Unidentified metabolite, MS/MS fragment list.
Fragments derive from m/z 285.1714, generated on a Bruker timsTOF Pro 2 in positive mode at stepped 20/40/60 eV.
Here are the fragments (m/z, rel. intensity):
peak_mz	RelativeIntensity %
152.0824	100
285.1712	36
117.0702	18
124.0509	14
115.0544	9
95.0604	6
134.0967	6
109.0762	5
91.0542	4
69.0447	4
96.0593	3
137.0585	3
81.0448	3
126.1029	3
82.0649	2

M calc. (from [M+H]+): 285.1714 - 1.0073 = 284.1641 Da
Searched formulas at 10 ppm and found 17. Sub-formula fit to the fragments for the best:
C8H22ClFN8 +0.4 ppm, 77%
C16H20N4O +1.5 ppm, 98%
C13H21FN4O2 -2.6 ppm, 93%
Assigned: C16H20N4O; ppm error +1.5; rings + double bonds 9.
Diagnostic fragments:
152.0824 C7H10N3O+, loss of C9H11N
134.0967 C9H12N+, loss of C7H9N3O
124.0509 C5H6N3O+, loss of C11H15N
117.0702 C9H9+, loss of C7H12N4O
115.0544 C9H7+, loss of C7H14N4O
109.0762 C6H9N2+, loss of C10H12N2O
95.0604 C5H7N2+, loss of C11H14N2O
Putative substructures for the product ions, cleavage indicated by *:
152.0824 *C(=O)Nc1cn(C)nc1CC
134.0967 *NC1Cc2ccccc2C1
124.0509 *C(=O)Nc1cn(C)nc1*
117.0702 *C1Cc2ccccc2C1
The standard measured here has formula C16H20N4O and structure CCc1nn(C)cc1NC(=O)NC1Cc2ccccc2C1.
